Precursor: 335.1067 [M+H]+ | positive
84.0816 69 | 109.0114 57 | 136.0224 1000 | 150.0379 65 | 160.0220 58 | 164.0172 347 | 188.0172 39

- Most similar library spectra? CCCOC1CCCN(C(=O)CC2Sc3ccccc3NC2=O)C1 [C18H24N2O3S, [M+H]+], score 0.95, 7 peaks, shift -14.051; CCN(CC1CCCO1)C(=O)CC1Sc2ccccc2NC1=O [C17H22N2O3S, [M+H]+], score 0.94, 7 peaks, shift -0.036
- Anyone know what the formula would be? C16H18N2O4S
- Key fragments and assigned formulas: 188.0172 C10H6NOS+, 164.0172 C8H6NOS+, 160.0220 C9H6NS+, 150.0379 C8H8NS+, 136.0224 C7H6NS+, 109.0114 C6H5S+, 84.0816 C5H10N+
- In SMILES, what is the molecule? CC1(C(=O)O)CCN(C(=O)CC2Sc3ccccc3NC2=O)C1
- Which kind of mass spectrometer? Bruker timsTOF Pro 2
- Energy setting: 60 eV
- CCS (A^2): 175.7
